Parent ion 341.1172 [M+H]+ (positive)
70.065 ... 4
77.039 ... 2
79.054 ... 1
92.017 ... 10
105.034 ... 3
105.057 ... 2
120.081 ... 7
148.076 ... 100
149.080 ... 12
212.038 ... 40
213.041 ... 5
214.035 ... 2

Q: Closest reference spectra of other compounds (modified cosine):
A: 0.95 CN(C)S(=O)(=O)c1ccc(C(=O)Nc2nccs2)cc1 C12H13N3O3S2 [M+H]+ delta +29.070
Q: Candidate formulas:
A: C15H20N2O5S (+1.9 ppm), C16H16N6OS (-2.1 ppm), C9H20ClF3N4O4 (-7.6 ppm); 83 CHNOPSFCl formulas within 10 ppm
Q: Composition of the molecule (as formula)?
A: C15H20N2O5S
Q: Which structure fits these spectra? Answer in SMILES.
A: CN(C)S(=O)(=O)c1ccc(C(=O)N(CCC(=O)O)C2CC2)cc1
Q: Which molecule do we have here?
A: 3-{N-cyclopropyl-1-[4-(dimethylsulfamoyl)phenyl]formamido}propanoic acid
Q: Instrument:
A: Bruker timsTOF Pro 2
Q: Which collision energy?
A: 40 eV
Q: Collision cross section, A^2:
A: 182.0
